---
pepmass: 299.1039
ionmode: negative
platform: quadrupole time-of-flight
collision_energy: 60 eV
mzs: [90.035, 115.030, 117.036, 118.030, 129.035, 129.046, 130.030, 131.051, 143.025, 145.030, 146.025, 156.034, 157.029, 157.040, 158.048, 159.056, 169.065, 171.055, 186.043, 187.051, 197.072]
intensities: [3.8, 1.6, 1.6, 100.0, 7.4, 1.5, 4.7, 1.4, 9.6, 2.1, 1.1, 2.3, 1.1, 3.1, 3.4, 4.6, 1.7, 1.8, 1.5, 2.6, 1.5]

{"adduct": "[M-H]-", "formula": "C16H16N2O4", "smiles": "O=C(OCC1CCC1)c1cc(-c2ccc3c(c2)OCO3)n[nH]1"}
